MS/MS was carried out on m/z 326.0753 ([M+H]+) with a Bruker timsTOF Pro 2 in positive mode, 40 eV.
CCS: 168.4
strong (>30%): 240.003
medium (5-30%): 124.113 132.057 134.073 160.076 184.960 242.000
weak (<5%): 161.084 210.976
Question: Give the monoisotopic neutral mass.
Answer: 325.0677
Question: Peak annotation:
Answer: 240.003 C10H11BrNO+; 134.073 C9H10O+; 132.057 C9H8O+
Question: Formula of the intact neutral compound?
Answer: C15H20BrNO2
Question: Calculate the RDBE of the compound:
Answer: 6
Question: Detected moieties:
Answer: alcohol, tertiary amine, benzene ring, aryl bromide
Question: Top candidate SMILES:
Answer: OC1(CCN2CCOc3ccc(Br)cc3C2)CCC1
